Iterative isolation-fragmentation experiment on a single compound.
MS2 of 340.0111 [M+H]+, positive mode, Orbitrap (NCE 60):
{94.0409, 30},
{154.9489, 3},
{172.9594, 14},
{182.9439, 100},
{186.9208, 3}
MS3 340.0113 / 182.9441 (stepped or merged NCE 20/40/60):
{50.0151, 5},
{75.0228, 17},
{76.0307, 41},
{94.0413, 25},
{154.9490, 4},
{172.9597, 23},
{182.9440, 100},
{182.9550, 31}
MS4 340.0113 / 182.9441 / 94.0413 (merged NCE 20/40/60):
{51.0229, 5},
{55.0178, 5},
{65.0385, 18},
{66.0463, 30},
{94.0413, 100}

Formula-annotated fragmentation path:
C13H15BrN3OS+, minus C6H11N3S gives C7H4BrO+
Question: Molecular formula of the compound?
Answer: C13H14BrN3OS
Question: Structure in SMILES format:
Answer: CC(C)(C)c1nsc(NC(=O)c2ccccc2Br)n1
Question: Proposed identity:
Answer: 2-bromo-N-(3-tert-butyl-1,2,4-thiadiazol-5-yl)benzamide
